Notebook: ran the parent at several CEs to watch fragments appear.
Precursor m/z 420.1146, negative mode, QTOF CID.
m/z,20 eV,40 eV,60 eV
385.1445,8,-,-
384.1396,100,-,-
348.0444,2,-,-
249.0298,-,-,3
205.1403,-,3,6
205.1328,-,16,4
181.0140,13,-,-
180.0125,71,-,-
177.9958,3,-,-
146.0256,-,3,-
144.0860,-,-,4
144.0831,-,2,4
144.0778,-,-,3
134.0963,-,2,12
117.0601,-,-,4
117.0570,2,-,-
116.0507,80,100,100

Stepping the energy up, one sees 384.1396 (C20H22N3O3S-) lose its lead to 116.0507 (C8H6N-).
adduct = [M+Cl]-
formula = C20H23N3O3S
smiles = c1(NC(=O)CN(C)S(=O)(=O)Cc2ccc(C#N)cc2)c(C)cc(C)cc1C
